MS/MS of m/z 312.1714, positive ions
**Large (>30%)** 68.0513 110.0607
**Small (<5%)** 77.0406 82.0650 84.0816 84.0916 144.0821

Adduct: [M+H]+
Candidate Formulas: C9H23FN7O2P (+2.0 ppm), C18H21N3O2 (+2.4 ppm), C10H25N5O4S (+4.5 ppm), C10H26ClN7S (-5.7 ppm), C11H26FN5S2 (+8.9 ppm); 24 CHNOPSFCl formulas within 10 ppm
Formula: C18H21N3O2
Precursor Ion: C18H22N3O2+
Diagnostic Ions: 84.0816 = tetrahydropyridinium (piperidine type)
Rdbe: 10
Groups: tertiary amine; nitrile; benzene ring; piperidine
Smiles: Cc1noc(C)c1CN1CCC(Oc2ccc(C#N)cc2)CC1
Instrument: Bruker timsTOF Pro 2
Collision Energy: 60 eV
Ccs: 185.8
